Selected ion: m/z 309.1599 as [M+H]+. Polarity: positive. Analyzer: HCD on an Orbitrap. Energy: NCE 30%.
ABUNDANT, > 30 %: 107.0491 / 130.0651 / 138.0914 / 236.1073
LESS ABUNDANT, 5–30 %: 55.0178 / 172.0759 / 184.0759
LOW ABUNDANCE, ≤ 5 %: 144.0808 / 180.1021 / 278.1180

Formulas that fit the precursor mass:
C19H20N2O2 (+0.5 ppm), C12H20N8S (-1.8 ppm), C9H18F2N8O2 (+1.8 ppm); 14 CHNOPSFCl formulas within 5 ppm
Which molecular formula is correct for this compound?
C19H20N2O2
What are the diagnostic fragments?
130.0651 = indolylmethyl (quinolinium)
Suggested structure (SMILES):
CN(Cc1cccc(O)c1)C(=O)CCc1c[nH]c2ccccc12
